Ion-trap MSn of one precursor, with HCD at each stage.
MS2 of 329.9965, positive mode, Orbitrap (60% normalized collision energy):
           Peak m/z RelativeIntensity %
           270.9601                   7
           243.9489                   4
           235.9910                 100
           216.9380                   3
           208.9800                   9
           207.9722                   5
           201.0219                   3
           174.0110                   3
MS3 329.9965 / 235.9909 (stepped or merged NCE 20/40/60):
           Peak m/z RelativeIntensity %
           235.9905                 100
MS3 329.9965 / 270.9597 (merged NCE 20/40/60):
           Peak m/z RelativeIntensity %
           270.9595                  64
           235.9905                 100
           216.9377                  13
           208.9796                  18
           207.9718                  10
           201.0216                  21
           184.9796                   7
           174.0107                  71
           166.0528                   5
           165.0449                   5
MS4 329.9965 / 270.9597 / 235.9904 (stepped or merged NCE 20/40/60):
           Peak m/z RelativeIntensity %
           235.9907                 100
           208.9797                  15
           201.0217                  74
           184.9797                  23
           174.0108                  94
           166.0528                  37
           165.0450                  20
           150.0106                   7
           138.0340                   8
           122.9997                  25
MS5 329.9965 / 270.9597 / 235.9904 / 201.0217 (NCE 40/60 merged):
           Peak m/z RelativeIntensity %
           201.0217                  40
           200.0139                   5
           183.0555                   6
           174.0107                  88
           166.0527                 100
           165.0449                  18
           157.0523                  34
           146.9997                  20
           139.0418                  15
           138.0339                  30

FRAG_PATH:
C13H11Cl3N3O+, minus C2H5ClNO gives C11H6Cl2N2+
C13H11Cl3N3O+, minus C2H5NO gives C11H6Cl3N2+, minus Cl gives C11H6Cl2N2+, minus Cl gives C11H6ClN2+
{"adduct": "[M+H]+", "formula": "C13H10Cl3N3O", "smiles": "CNC(=O)c1ccc(-c2cc(Cl)cc(Cl)c2Cl)c(N)n1"}
